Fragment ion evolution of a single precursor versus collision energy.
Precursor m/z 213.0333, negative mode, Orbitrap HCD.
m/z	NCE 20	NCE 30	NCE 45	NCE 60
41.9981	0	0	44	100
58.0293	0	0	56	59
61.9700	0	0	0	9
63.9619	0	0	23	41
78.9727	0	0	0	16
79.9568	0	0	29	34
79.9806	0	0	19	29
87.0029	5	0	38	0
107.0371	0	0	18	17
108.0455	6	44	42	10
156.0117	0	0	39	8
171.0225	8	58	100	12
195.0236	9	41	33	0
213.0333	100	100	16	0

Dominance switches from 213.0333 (C8H9N2O3S-) to 41.9981 (CNO-) across the collision energy range.
Adduct	[M-H]-
Fragments	195.0236 C8H7N2O2S-, 171.0225 C6H7N2O2S-, 156.0117 C6H6NO2S-, 79.9806 H2NO2S-, 79.9568 O3S-, 78.9727 HNO2S-, 63.9619 O2S-, 58.0293 C2H4NO-
Formula	C8H10N2O3S
Smiles	O=C(C)NS(=O)(=O)c1ccc(N)cc1
Name	sulfacetamide
